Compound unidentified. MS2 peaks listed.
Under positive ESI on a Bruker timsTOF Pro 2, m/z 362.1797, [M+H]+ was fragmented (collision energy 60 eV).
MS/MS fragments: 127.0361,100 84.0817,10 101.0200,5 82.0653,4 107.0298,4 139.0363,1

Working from [M+H]+: M = 362.1797 - 1.0073 = 361.1724 Da.
Accurate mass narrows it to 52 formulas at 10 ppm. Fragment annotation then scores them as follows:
C15H22F3N5O2 -0.4 ppm, 100%
C18H21F2N5O +2.8 ppm, 100%
C18H29F2NS2 +4.1 ppm, 100%
C17H25F2NO5 +6.5 ppm, 100%
NOTE: C18H21F2N5O and C15H22F3N5O2 tie on coverage -> reporting C18H21F2N5O (+2.8 ppm, RDBE 10)
MS2 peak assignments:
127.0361 C7H5F2+, loss of C11H17N5O
84.0817 C5H10N+, loss of C13H12F2N4O; tetrahydropyridinium (piperidine type)
82.0653 C5H8N+, loss of C13H14F2N4O
Structure: O=C(c1cn(C2CCNCC2)nn1)N(Cc1ccc(F)cc1F)C1CC1 (C18H21F2N5O).
